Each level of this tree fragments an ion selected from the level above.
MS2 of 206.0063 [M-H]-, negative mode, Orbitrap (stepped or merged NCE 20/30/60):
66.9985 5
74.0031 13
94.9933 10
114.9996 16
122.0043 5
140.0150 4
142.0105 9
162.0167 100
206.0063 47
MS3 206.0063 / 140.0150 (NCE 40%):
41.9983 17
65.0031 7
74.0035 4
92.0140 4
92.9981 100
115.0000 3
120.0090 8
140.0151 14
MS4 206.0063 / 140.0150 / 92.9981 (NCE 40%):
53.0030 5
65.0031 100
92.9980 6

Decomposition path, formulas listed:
C7H3F3NO3-, minus CF2O gives C6H3FNO2-, minus CH2FN gives C5HO2-
formula	C7H4F3NO3
smiles	c1[nH]c(=O)c(C(=O)O)cc1C(F)(F)F
